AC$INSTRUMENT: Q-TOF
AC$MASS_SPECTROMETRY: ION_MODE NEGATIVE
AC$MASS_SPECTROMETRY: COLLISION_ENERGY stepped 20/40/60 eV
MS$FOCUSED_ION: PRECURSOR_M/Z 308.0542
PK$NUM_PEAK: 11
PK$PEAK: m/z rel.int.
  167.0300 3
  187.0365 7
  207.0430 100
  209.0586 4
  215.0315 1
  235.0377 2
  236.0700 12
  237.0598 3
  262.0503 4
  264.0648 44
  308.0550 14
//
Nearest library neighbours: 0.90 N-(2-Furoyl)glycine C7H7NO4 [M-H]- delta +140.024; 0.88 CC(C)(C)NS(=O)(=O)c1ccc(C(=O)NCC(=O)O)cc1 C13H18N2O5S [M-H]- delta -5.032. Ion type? [M-H]-. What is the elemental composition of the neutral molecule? C15H10F3NO3. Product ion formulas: 264.0648 C14H9F3NO-; 262.0503 C14H7F3NO-; 236.0700 C13H9F3N-; 209.0586 C12H8F3-; 207.0430 C12H6F3-; 187.0365 C12H5F2-. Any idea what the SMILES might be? O=C(O)CNC(=O)c1ccc(-c2cc(F)c(F)c(F)c2)cc1.
